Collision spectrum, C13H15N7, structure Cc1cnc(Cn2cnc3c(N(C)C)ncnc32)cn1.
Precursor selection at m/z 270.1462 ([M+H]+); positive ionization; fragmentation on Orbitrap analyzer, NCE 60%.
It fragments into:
S, 30-100%	164.0931 / 125.0707 / 80.0491
M, 5-30%	134.0585 / 107.0601 / 66.0335 / 53.0383 / 42.0337
